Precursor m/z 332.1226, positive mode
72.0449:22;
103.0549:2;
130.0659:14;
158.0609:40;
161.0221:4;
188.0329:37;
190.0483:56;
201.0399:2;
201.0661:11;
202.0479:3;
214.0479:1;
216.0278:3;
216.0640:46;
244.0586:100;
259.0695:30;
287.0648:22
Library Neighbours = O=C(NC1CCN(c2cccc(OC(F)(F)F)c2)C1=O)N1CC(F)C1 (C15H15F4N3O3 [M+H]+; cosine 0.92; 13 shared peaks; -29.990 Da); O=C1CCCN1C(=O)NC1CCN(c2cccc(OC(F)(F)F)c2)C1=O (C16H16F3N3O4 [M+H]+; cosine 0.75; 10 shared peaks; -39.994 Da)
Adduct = [M+H]+
Candidate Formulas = C14H16F3N3O3 (+2.9 ppm), C19H19ClFNO (+4.2 ppm), C19H16F3NO (-9.3 ppm); 57 CHNOPSFCl formulas within 10 ppm
Formula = C14H16F3N3O3
Fragments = 244.0586 C11H9F3NO2+; 216.0640 C10H9F3NO+; 190.0483 C8H7F3NO+
Groups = lactam; urea; benzene ring; trifluoromethyl
Smiles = CN(C)C(=O)NC1CCN(c2cccc(OC(F)(F)F)c2)C1=O
Instrument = Bruker timsTOF Pro 2
Collision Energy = 40 eV
Ccs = 174.9
